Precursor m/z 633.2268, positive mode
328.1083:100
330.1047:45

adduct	[2M+Na]+
neutral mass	305.1183
formula	C17H20ClNO2
instrument	Bruker timsTOF Pro 2
collision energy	40 eV
ccs	245.3
